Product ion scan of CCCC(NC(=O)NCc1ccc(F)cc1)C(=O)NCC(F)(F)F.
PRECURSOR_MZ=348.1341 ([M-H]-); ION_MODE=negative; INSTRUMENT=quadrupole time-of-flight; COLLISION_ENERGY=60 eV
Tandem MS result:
68.996 100 CF3-
81.045 3
109.076 8 C6H9N2-
110.062 3 C6H8NO-
125.071 7 C6H9N2O-
177.084 13 C7H11F2N2O-
197.090 8
